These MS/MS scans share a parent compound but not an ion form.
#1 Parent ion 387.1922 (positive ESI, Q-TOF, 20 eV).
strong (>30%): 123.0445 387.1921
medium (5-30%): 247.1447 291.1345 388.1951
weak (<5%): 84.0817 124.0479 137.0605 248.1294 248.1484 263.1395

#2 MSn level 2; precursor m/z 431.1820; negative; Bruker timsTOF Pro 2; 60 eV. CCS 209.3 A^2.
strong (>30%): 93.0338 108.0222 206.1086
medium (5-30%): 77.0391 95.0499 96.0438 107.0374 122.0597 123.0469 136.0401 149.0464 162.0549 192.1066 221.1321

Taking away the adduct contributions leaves 386.1849 from 387.1922 as [M+H]+; 386.1838 from 431.1820 as [M+HCOO]-.
Formula	C21H26N2O5
Fragments	from the [M+H]+ precursor, 291.1345 C15H19N2O4+, 248.1294 C14H18NO3+, 247.1447 C14H19N2O2+, 123.0445 C7H7O2+
Smiles	COc1ccccc1OCC(=O)N1CCC(NC(=O)c2cc(C)oc2C)CC1
Name	N-{1-[2-(2-methoxyphenoxy)acetyl]piperidin-4-yl}-2,5-dimethylfuran-3-carboxamide
